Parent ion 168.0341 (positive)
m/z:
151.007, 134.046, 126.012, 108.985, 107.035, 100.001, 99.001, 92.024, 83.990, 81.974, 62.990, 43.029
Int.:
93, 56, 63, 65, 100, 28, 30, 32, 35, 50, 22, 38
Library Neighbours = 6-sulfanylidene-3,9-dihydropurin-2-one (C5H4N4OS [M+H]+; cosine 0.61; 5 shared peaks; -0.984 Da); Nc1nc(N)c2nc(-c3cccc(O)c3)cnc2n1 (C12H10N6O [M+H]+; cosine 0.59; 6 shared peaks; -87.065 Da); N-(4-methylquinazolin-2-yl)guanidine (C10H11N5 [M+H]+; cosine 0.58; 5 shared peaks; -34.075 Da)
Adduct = [M+H]+
Candidate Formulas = C6H11Cl2N (-0.2 ppm), C5H5N5S (+1.5 ppm), C4H7ClFN3O (+3.9 ppm)
Formula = C5H5N5S
Fragments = 151.007 C5H3N4S+, 134.046 C5H4N5+
Class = Imidazopyrimidines / Purines and purine derivatives
Np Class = Alkaloids / Pseudoalkaloids
Smiles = n1c(N)nc(S)c2[nH]cnc12
Name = 6-Thioguanine
Reported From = Paris polyphylla
Instrument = Orbitrap ID-X
Collision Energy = 60% (normalized)
